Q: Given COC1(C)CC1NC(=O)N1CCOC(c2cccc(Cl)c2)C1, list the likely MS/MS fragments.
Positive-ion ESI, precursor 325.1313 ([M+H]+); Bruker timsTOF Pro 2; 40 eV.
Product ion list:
Less abundant, 5 to 30%: 137.0159 [C8H6Cl+], 180.0214 [C9H7ClNO+], 180.0583 [C10H11ClN+], 196.0539 [C10H11ClNO+], 206.0376 [C11H9ClNO+]
Abundant, over 30%: 70.0296 [C3H4NO+], 72.0447 [C3H6NO+], 85.0652 [C5H9O+], 125.0156 [C7H6Cl+], 162.0110 [C9H5ClN+], 198.0689 [C10H13ClNO+], 224.0481 [C11H11ClNO2+]
CCS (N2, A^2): 178.8
